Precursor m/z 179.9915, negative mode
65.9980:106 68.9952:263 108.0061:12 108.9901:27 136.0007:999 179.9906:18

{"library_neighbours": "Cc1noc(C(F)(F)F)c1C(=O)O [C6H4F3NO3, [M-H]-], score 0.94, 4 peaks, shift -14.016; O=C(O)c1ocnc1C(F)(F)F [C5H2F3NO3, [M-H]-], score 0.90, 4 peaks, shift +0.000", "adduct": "[M-H]-", "neutral_mass": "180.9987", "candidate_formulas": "C5H2F3NO3 (+0.5 ppm)", "formula": "C5H2F3NO3", "fragments": "68.9952 CF3-; 65.9980 C3NO-", "smiles": "O=C(O)c1coc(C(F)(F)F)n1", "instrument": "Orbitrap ID-X", "collision_energy": "NCE 20"}
